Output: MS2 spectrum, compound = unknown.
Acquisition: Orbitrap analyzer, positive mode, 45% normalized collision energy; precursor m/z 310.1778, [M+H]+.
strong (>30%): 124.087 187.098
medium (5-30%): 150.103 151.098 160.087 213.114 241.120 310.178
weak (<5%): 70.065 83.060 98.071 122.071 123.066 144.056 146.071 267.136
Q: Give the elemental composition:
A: C16H19N7
Q: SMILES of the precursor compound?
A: Cc1nc(N2CCN(c3nccn3C)CC2)c2ccncc2n1
